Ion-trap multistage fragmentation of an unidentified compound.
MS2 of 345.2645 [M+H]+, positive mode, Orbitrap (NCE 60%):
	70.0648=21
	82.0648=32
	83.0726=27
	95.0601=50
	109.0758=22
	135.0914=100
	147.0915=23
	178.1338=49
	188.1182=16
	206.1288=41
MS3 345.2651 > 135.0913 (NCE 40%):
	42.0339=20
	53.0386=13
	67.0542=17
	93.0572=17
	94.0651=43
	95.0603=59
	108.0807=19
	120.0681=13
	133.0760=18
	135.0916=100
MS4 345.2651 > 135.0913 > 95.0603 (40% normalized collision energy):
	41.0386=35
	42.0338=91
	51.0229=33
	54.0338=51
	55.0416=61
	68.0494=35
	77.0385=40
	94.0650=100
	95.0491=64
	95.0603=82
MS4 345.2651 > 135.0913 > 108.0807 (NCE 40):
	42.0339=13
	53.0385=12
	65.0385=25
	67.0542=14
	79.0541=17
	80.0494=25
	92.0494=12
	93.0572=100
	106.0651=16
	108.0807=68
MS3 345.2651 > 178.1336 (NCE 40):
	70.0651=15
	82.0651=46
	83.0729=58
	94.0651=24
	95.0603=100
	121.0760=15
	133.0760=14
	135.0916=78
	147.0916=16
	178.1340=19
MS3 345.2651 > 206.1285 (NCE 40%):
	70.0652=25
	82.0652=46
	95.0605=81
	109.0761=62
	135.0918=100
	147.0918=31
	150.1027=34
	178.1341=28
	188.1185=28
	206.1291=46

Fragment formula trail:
C20H33N4O+ -(C12H22N2O)-> C8H11N2+ -(C3H4)-> C5H7N2+
C20H33N4O+ -(C12H22N2O)-> C8H11N2+ -(CHN)-> C7H10N+
C20H33N4O+ -(C10H17NO)-> C10H16N3+
C20H33N4O+ -(C9H17N)-> C11H16N3O+
1. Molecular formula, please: C20H32N4O
2. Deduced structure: CN1CCC(C(=O)NCC2CCC3(CC2)CC3)C(c2ccnn2C)C1
